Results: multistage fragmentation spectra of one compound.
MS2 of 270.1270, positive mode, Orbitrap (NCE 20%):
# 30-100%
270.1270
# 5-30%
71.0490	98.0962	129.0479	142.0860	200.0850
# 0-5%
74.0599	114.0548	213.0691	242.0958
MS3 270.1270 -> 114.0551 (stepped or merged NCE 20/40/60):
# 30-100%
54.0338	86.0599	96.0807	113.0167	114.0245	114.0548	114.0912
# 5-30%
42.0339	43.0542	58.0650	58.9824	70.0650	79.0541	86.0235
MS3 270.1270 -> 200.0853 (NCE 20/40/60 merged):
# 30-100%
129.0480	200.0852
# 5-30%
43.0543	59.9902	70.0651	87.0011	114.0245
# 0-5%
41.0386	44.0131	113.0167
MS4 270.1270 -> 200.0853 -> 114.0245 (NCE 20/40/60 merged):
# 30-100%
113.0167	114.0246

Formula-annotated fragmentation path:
C12H20N3O2S+ -(C7H12N2S)-> C5H8NO2+
C12H20N3O2S+ -(C4H6O)-> C8H14N3OS+ -(C4H8NO)-> C4H6N2S+
Adduct: [M+H]+
Formula: C12H19N3O2S
Smiles: CCN(C(=O)c1nnc(C(C)C)s1)C1CCOC1
